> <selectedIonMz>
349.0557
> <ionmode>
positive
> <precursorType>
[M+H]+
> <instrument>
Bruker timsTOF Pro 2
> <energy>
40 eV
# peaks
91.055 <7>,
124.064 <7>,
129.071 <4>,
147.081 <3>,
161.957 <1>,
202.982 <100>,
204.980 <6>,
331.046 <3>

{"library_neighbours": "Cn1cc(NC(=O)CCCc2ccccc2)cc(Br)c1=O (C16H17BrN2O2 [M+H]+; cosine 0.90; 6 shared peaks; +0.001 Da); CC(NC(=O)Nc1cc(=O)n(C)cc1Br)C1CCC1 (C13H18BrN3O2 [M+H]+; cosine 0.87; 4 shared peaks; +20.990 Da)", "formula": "C16H17BrN2O2", "diagnostic_ions": "91.055 = benzyl/tropylium", "groups": "amide, benzene ring, pyridine, aryl bromide", "smiles": "Cn1cc(Br)c(=O)c(NC(=O)CCCc2ccccc2)c1", "name": "N-(5-bromo-1-methyl-4-oxo-1,4-dihydropyridin-3-yl)-4-phenylbutanamide"}
